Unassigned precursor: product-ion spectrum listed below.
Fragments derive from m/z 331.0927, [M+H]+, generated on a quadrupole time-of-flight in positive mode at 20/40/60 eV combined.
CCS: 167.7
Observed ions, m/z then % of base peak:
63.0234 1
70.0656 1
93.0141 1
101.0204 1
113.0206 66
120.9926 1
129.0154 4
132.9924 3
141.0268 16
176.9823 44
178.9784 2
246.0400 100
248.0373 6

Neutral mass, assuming [M+H]+: 331.0927 - 1.0073 = 330.0854 Da.
formula_candidates=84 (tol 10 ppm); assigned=C14H16F2N2O3S; error=+1.4 ppm; rdbe=7
Here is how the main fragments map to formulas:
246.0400 C10H10F2NO2S+, loss of C4H7NO
176.9823 C6H3F2O2S+, loss of C8H14N2O
113.0206 C6H3F2+, loss of C8H14N2O3S
Substructure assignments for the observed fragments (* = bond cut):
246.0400 *C1CCCN1S(=O)(=O)c1cccc(F)c1F
176.9823 *S(=O)(=O)c1cccc(F)c1F
113.0206 *c1cccc(F)c1F
Identified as O=C(NC1CC1)C1CCCN1S(=O)(=O)c1cccc(F)c1F (molecular formula C14H16F2N2O3S).
